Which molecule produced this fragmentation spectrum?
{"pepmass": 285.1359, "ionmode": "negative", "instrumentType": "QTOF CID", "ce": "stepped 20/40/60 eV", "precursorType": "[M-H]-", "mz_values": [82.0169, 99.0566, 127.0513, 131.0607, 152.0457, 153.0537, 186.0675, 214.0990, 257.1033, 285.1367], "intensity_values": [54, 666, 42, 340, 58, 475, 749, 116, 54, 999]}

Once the [M-H]- adduct is accounted for, M = 285.1359 + 1.0073 = 286.1432 Da.
Of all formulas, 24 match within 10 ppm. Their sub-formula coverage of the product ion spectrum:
C7H20ClFN8O -0.3 ppm, 96%
C15H18N4O2 +0.7 ppm, 100%
C12H19FN4O3 -3.3 ppm, 100%
Tied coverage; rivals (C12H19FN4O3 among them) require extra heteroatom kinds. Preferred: C15H18N4O2, +0.7 ppm, RDBE 9.
Identify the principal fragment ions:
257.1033 C13H13N4O2-, loss of ethylene (C2H4)
214.0990 C12H12N3O-, loss of C3H5NO
186.0675 C10H8N3O-, loss of C5H9NO
153.0537 C6H7N3O2-, loss of C9H10N
152.0457 C6H6N3O2-, loss of C9H11N
82.0169 C3H2N2O-, loss of C12H15N2O
Suggested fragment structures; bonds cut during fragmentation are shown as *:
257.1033 *NC(=O)Cc1nc(C2(c3ccncc3)CCC2)no1
214.0990 *Cc1nc(C2(c3ccncc3)CCC2)no1
153.0537 *c1noc(CC(=O)NCC)n1
152.0457 *c1noc(CC(=O)NCC)n1
It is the C15H18N4O2 compound drawn as CCNC(=O)Cc1nc(C2(c3ccncc3)CCC2)no1.
